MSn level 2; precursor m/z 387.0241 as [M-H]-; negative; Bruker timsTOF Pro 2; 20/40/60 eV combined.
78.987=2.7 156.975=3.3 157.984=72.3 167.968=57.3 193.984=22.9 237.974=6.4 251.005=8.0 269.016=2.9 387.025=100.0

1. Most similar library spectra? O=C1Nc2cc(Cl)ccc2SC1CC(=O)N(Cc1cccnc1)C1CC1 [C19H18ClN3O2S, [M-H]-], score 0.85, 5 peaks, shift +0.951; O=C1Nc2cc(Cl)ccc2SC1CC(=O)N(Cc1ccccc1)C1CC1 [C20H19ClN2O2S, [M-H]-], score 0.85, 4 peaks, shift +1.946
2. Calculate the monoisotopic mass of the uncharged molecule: 388.0318
3. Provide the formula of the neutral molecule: C15H17ClN2O4S2
4. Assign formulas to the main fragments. 251.005 C11H8ClN2OS-, 237.974 C10H5ClNO2S-, 193.984 C9H5ClNS-, 167.968 C7H3ClNS-, 157.984 C6H5ClNS-, 156.975 C9HOS-
5. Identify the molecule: 2-(6-chloro-3-oxo-3,4-dihydro-2H-1,4-benzothiazin-2-yl)-N-(1,1-dioxo-1lambda6-thiolan-3-yl)-N-methylacetamide
6. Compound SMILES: CN(C(=O)CC1Sc2ccc(Cl)cc2NC1=O)C1CCS(=O)(=O)C1
